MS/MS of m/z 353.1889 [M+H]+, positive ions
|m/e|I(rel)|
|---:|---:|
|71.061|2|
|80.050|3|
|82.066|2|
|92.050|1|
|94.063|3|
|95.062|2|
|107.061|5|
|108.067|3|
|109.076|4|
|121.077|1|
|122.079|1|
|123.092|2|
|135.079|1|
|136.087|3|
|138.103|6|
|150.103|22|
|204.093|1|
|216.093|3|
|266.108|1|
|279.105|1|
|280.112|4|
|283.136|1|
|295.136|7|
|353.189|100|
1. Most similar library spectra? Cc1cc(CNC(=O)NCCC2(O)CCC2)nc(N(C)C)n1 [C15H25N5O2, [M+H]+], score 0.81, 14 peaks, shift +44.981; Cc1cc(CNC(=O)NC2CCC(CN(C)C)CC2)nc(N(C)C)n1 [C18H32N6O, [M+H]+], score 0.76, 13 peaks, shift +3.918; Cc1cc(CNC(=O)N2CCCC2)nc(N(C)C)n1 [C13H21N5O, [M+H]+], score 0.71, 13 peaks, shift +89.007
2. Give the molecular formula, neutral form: C19H21FN6
3. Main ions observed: 216.093 C12H11FN3+, 150.103 C8H12N3+, 138.103 C7H12N3+, 109.076 C6H9N2+, 107.061 C6H7N2+
4. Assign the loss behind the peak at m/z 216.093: C7H11N3
5. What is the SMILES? Cc1cc(CNc2ncc(C)c(-c3ccccc3F)n2)nc(N(C)C)n1
6. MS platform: Bruker timsTOF Pro 2
7. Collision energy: 20/40/60 eV combined
8. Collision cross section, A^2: 181.4
